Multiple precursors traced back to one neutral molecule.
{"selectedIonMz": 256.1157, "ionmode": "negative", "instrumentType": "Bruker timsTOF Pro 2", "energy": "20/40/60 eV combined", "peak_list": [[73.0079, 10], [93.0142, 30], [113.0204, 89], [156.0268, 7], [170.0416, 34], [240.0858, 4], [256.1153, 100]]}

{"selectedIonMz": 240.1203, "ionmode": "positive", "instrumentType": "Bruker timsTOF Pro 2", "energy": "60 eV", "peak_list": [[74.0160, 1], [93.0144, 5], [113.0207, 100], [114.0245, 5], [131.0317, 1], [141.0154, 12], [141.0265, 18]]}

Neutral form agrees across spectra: 257.1230 from 256.1157 as [M-H]-; 257.1236 from 240.1203 as [M+H-H2O]+.
Q: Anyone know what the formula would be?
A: C13H17F2NO2
Q: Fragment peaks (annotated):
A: from the [M+H-H2O]+ precursor, 141.0154 C7H3F2O+, 113.0207 C6H3F2+
Q: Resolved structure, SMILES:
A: c1(F)ccc(C(=O)NCC(C)(O)C(C)C)cc1F
